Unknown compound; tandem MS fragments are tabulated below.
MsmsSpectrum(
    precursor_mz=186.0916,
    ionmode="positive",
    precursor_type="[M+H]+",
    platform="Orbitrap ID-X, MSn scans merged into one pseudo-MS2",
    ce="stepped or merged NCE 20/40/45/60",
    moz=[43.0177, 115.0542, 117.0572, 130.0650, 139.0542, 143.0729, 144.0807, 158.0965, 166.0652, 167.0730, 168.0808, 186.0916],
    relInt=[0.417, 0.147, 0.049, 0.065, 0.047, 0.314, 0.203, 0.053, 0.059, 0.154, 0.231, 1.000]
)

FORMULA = C12H11NO
SMILES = CC(=O)C=Cc1c[nH]c2ccccc12
